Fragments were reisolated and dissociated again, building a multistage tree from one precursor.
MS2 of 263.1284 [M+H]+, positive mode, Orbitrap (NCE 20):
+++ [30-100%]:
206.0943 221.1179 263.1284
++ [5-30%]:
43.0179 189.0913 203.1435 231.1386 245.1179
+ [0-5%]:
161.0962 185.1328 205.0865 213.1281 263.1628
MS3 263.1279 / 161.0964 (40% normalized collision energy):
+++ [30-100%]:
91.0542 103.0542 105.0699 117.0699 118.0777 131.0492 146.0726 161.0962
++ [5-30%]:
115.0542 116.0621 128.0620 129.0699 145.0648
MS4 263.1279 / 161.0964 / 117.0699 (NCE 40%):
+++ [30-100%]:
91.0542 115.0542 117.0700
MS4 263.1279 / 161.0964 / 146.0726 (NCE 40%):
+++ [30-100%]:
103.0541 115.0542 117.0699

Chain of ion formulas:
C15H19O4+, minus C4H6O3 gives C11H13O+, minus C2H4O gives C9H9+
C15H19O4+, minus C4H6O3 gives C11H13O+, minus CH3 gives C10H10O+
Elemental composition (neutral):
C15H18O4
Title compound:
Ethanone, 1-(5,8-dimethoxy-2,2-dimethyl-2H-1-benzopyran-6-yl)-
Propose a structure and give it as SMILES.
COc1c(C(C)=O)cc(OC)c2c1C=CC(C)(C)O2
